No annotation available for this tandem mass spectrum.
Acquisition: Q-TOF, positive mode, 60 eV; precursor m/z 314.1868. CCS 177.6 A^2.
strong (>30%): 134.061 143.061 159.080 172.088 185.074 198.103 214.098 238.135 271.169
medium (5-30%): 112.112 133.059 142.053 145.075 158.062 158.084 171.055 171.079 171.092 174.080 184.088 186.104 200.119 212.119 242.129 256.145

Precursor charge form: [M+H]+. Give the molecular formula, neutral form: C18H23N3O2. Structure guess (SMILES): COc1ccc(-c2nccc(N3CC(C)C(O)C(C)C3)n2)cc1. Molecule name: 1-[2-(4-methoxyphenyl)pyrimidin-4-yl]-3,5-dimethylpiperidin-4-ol.
